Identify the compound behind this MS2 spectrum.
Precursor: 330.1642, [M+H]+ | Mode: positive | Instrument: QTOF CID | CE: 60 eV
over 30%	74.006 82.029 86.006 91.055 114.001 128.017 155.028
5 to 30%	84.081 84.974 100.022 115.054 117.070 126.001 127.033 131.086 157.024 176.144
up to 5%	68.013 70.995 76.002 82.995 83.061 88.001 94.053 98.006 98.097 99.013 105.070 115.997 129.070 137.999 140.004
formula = C18H23N3OS
smiles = C(c1ccccc1)C1CCN(C(=O)c2c(C)nsc2NC)CC1
